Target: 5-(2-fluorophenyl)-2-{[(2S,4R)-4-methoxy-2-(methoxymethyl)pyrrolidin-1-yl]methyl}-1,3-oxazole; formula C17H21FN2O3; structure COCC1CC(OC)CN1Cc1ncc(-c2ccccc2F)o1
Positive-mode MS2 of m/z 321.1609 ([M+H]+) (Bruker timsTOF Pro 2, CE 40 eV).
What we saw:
Ion m/z	relative abundance	annotation
71.0491	4.2	C4H7O+
85.0647	2.2	C5H9O+
86.0600	11.2	C4H8NO+
94.0652	16.3	C6H8N+
96.0808	9.7	C6H10N+
97.0647	4.4	C6H9O+
101.0390	2.2
121.0452	34.7
126.0916	7.1	C7H12NO+
128.1077	4.3	C7H14NO+
158.1183	100.0	C8H16NO2+
176.0512	8.1	C10H7FNO+
